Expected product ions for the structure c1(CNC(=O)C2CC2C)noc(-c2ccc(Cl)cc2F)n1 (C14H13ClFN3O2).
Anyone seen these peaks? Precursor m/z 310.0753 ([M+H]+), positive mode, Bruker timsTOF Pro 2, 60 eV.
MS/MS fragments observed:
strong (>30%): 83.050 [C5H7O+]
medium (5-30%): 128.991 [C6H3ClF+] 154.994 156.986 181.011
weak (<5%): 180.002
CCS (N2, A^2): 168.5
